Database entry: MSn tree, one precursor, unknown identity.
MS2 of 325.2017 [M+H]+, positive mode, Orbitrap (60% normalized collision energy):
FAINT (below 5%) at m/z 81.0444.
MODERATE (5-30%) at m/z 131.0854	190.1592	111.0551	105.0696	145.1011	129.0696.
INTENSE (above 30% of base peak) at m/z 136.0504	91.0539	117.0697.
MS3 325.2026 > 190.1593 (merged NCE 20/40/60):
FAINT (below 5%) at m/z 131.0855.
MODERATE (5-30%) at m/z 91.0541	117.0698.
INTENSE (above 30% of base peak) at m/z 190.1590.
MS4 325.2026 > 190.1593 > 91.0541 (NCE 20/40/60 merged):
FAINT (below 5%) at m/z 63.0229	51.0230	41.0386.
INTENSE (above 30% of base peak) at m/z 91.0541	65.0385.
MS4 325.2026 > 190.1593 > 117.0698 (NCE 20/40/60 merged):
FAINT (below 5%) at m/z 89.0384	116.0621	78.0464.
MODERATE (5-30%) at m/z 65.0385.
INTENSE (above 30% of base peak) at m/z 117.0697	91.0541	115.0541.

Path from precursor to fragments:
C19H25N4O+ -(C6H5N3O)-> C13H20N+ -(C6H13N)-> C7H7+
C19H25N4O+ -(C6H5N3O)-> C13H20N+ -(C4H11N)-> C9H9+
Question: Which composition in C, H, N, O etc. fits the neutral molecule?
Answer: C19H24N4O
Question: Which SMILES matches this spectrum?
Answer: Cc1nnccc1NC(=O)N1CCC(CCc2ccccc2)CC1
